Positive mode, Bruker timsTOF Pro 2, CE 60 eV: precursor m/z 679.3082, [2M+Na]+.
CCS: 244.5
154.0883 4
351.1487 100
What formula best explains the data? C16H22F2N2O3. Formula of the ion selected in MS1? C32H44F4N4NaO6+. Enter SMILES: CCC(NC(=O)N1CCOC(COC)C1)c1ccc(F)cc1F.
